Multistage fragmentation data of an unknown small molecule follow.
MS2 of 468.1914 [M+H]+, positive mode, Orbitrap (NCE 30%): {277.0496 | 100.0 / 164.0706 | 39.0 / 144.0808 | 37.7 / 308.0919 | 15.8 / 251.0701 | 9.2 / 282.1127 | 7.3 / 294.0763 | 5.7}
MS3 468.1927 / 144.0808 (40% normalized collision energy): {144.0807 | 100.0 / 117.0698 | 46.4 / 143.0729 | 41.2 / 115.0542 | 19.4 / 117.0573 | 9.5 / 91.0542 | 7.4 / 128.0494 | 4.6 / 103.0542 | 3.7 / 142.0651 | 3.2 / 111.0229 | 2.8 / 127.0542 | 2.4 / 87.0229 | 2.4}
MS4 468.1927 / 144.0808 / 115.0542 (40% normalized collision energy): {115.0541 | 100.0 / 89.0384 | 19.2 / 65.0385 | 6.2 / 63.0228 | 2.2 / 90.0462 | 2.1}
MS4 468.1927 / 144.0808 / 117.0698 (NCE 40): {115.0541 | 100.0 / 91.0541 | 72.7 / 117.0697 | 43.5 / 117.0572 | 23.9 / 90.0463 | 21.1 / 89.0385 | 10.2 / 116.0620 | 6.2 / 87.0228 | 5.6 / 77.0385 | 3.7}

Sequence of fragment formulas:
C28H26N3O4+, minus C18H16N2O4 gives C10H10N+, minus CH3N gives C9H7+
C28H26N3O4+, minus C18H16N2O4 gives C10H10N+, minus CHN gives C9H9+
FORMULA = C28H25N3O4
SMILES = O1COc2cc(C3C(C(=O)NCCc4c[nH]c5ccccc45)c4ccccc4C(=O)N3C)ccc21
